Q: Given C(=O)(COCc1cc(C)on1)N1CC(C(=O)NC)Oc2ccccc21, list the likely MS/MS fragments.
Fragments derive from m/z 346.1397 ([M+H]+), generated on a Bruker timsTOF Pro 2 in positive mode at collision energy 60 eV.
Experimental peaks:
77.0396 26 C6H5+
91.0545 34 C7H7+
93.0336 21 C6H5O+
96.0449 999 C5H6NO+
105.0575 22 C7H7N+
106.0655 21 C7H8N+
114.0554 35 C5H8NO2+
118.0661 30 C8H8N+
120.0443 43 C7H6NO+
133.0523 22 C8H7NO+
134.0607 37 C8H8NO+
146.0612 98 C9H8NO+
147.0455 51 C9H7O2+
174.0556 50 C10H8NO2+
